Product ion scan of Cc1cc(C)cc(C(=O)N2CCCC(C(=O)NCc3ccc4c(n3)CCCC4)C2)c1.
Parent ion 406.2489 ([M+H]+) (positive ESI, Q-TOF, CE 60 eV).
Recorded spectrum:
{77.039, 0.12}  {79.055, 0.14}  {103.055, 0.12}  {105.070, 0.95}  {131.074, 0.02}  {133.065, 1.00}  {144.081, 0.02}  {146.097, 0.28}
